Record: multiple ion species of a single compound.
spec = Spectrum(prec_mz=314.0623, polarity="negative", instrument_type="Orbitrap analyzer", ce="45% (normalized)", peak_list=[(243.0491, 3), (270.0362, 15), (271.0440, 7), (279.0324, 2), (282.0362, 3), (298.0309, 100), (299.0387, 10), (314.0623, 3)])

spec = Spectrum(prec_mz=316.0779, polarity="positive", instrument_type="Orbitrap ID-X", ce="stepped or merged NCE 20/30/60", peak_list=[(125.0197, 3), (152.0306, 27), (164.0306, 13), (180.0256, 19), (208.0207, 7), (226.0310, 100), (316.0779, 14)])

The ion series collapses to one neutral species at 315.0696 from 314.0623 as [M-H]-; 315.0706 from 316.0779 as [M+H]+.
Which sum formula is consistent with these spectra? C17H11F2NO3
Assign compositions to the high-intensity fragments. from the [M-H]- precursor, 299.0387 C16H7F2NO3-, 298.0309 C16H6F2NO3-, 282.0362 C16H6F2NO2-, 271.0440 C15H7F2NO2-, 270.0362 C15H6F2NO2-
Candidate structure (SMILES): O=C(c1ccc(OC)cc1)c1c[nH]c2cc(F)c(F)cc2c1=O
